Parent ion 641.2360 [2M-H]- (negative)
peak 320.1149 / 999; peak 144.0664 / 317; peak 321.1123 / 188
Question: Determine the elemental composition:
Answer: C16H19NO6
Question: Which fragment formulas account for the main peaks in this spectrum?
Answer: 320.1149 C16H18NO6-, 144.0664 C6H10NO3-
Question: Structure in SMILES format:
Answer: O=C(Cc1ccc2c(c1)OCCO2)N1CCC(O)(C(=O)O)CC1
Question: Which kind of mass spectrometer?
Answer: Bruker timsTOF Pro 2
Question: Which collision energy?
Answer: 20/40/60 eV combined
Question: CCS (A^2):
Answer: 237.9
